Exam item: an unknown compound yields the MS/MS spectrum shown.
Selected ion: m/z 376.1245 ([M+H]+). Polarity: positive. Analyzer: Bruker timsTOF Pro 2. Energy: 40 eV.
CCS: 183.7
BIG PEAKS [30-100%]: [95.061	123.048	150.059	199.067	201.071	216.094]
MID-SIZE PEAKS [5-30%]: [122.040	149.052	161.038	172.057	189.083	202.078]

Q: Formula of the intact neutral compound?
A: C17H18FN5O2S
Q: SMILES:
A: Cc1c(S(=O)(=O)Nc2c(-c3cccc(F)c3)n[nH]c2C2CC2)cnn1C
Q: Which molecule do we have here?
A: N-[5-cyclopropyl-3-(3-fluorophenyl)-1H-pyrazol-4-yl]-1,5-dimethyl-1H-pyrazole-4-sulfonamide
